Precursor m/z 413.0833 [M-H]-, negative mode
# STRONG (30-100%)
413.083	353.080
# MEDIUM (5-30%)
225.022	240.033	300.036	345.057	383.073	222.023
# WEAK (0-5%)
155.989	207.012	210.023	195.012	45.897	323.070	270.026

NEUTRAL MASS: 414.0919
FORMULA: C17H22N2O6S2
FRAGMENTS: 383.073 C16H19N2O5S2-; 353.080 C15H17N2O6S-; 345.057 C13H17N2O5S2-; 300.036 C12H14NO4S2-; 240.033 C10H10NO4S-; 225.022 C10H9O4S-; 222.023 C10H8NO3S-; 155.989 C6H4O3S-
NEUTRAL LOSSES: CH2O (formaldehyde) to 383.073
CLASS: Benzene and substituted derivatives
GROUPS: amide; alcohol; sulfonamide; thioether; benzene ring; alkyne
SMILES: CC1(C)SCCN(S(=O)(=O)c2ccc(OCC#CCO)cc2)C1C(=O)NO
NAME: Apratastat
INSTRUMENT: Orbitrap ID-X
COLLISION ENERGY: NCE 20%
